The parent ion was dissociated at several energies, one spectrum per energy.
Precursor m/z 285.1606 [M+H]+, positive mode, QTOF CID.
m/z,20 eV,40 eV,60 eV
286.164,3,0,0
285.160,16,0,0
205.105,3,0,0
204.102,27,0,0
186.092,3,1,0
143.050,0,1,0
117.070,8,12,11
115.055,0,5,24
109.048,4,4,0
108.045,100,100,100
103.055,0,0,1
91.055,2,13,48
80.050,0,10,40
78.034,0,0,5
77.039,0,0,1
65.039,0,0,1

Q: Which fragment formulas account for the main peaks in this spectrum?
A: 204.102 C12H14NO2+, 117.070 C9H9+, 115.055 C9H7+, 108.045 C6H6NO+, 91.055 C7H7+, 80.050 C5H6N+
Q: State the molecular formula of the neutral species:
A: C17H20N2O2
Q: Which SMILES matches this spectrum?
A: Cn1cccc1C(=O)N1CCOCC1Cc1ccccc1
Q: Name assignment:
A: (3S)-3-benzyl-4-(1-methyl-1H-pyrrole-2-carbonyl)morpholine
